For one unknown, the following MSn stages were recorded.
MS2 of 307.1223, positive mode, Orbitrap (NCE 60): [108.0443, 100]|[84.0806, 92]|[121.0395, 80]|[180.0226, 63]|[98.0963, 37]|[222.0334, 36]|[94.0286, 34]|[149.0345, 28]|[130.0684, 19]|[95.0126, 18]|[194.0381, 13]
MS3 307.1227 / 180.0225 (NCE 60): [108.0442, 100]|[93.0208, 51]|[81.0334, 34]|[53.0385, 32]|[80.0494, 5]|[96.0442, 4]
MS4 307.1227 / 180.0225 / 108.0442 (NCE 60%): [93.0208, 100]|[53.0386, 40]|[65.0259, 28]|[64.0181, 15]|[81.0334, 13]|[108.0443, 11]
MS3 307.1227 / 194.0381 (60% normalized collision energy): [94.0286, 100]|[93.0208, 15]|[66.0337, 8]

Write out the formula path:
C14H19N4O2S+, minus C7H13NO gives C7H6N3OS+
C14H19N4O2S+, minus C6H11NO gives C8H8N3OS+
adduct: [M+H]+
formula: C14H18N4O2S
name: 5-(2-furyl)-4-methyl-4H-1,2,4-triazol-3-yl 2-oxo-2-(1-piperidinyl)ethyl sulfide
smiles: Cn1c(SCC(=O)N2CCCCC2)nnc1-c1ccco1
